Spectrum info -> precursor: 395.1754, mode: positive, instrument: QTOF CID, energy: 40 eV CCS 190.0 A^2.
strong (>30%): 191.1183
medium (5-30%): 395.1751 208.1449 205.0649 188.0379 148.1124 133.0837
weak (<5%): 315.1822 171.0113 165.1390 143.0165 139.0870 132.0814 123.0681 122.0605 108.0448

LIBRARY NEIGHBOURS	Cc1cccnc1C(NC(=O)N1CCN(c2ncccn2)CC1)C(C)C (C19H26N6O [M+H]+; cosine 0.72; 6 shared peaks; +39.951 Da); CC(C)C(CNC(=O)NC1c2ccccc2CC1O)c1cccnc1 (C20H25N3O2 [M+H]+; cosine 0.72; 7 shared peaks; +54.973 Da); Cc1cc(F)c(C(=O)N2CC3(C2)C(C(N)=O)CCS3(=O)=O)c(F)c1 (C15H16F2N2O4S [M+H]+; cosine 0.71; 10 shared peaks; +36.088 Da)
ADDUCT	[M+H]+
FORMULA	C18H26N4O4S
PRECURSOR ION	C18H27N4O4S+
GROUPS	amide, sulfone, urea, pyridine
NAME	N2-[(4-tert-butylpyridin-3-yl)methyl]-5,5-dioxo-5lambda6-thia-2-azaspiro[3.4]octane-2,8-dicarboxamide
SMILES	CC(C)(C)c1ccncc1CNC(=O)N1CC2(C1)C(C(N)=O)CCS2(=O)=O
